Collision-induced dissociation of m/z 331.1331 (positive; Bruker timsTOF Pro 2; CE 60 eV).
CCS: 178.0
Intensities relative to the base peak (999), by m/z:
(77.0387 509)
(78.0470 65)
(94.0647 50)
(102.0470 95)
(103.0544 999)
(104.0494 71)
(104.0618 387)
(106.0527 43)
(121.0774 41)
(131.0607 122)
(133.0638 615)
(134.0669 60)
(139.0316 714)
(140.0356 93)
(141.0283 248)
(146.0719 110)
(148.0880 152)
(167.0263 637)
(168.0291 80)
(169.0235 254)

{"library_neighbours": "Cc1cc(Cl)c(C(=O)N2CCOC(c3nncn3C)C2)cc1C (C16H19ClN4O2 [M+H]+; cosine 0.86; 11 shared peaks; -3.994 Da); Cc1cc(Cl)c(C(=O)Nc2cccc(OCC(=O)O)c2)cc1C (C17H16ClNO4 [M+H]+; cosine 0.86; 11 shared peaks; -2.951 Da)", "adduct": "[M+H]+", "neutral_mass": "330.1247", "formula": "C17H19ClN4O", "groups": "amide; benzene ring; pyrrolidine; aryl chloride", "smiles": "Cc1cc(Cl)c(C(=O)N2CCCC2c2ccc(N)nn2)cc1C"}
